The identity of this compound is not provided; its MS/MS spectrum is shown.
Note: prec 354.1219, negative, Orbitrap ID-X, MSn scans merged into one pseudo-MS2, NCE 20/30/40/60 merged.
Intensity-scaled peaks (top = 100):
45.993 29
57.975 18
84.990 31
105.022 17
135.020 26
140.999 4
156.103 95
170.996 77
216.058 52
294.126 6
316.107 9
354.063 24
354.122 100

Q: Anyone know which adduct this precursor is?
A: [M-H]-
Q: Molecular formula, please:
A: C16H22ClN3O4
Q: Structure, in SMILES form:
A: C1(CN(C)C(C)C(=O)Nc2cc([N+](=O)[O-])ccc2Cl)CCCC1O
